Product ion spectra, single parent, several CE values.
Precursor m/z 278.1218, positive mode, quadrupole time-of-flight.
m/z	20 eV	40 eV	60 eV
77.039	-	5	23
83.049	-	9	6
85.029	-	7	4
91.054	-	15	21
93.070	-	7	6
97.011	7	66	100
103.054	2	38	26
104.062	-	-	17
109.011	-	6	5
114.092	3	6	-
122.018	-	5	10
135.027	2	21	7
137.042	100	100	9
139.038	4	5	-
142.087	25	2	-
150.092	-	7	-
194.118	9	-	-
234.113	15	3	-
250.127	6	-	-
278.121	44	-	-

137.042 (C8H9S+) rules the low-energy spectrum, and 97.011 (C5H5S+) rules the high-energy one.
Note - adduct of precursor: [M+H-H2O]+. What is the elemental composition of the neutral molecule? C15H21NO3S. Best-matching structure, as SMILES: O=C(CC(C)(C)CC(=O)O)N1CCCC1c1cccs1.
